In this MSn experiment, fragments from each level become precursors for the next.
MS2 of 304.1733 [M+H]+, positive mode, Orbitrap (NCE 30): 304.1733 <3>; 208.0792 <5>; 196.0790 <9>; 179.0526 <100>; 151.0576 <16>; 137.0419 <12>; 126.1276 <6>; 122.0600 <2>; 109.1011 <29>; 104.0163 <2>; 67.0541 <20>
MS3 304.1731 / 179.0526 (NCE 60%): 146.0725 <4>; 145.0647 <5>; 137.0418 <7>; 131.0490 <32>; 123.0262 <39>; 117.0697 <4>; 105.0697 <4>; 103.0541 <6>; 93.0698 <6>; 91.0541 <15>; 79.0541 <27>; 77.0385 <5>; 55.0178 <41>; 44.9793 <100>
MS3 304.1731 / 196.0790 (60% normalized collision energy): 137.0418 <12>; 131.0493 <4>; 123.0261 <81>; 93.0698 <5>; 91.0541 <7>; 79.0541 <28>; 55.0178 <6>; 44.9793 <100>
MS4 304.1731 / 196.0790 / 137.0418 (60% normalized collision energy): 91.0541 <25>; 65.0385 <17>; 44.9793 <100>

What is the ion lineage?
C18H26NOS+, minus C8H15N gives C10H11OS+
C18H26NOS+, minus C8H12 gives C10H14NOS+, minus C2H5NO gives C8H9S+
Formula: C18H25NOS
Smiles: c1(SCCC(=O)NCCC2=CCCCC2)ccc(C)cc1
Name: N-[2-(1-cyclohexen-1-yl)ethyl]-3-[(4-methylphenyl)sulfanyl]propanamide
